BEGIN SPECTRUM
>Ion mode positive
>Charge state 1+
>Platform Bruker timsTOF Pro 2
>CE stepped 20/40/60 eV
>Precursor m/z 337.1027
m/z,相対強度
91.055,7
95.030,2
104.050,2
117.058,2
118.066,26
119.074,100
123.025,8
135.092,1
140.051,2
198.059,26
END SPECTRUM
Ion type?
[M+H]+
Anyone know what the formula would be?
C16H17FN2O3S
Canonical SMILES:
CC(NC(=O)c1ccc(F)cc1)c1ccccc1NS(C)(=O)=O
